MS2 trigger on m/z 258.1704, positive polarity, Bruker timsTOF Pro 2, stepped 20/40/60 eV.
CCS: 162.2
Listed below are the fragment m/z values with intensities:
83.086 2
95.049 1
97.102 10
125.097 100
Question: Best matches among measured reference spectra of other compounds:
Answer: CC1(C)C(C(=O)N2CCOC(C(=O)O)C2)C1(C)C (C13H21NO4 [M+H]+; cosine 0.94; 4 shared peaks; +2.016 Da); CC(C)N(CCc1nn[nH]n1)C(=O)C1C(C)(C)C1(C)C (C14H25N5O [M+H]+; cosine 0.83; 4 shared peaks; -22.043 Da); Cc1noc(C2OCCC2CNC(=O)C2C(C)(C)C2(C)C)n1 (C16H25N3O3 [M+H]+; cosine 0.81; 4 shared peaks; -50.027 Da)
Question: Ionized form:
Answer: [M+H]+
Question: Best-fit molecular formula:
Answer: C13H23NO4
Question: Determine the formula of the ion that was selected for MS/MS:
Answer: C13H24NO4+
Question: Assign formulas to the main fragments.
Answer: 125.097 C8H13O+, 97.102 C7H13+
Question: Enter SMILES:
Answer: C(=O)(NC(CCOC)C(=O)O)C1C(C)(C)C1(C)C
